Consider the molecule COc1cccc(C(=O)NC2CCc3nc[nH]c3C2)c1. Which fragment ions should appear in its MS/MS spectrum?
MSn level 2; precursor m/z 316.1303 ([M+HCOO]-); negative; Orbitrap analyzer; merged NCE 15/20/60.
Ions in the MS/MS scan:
#m/z	RelativeIntensity [%]	label
41.9980	13	CNO-
44.9977	43
270.1231	100
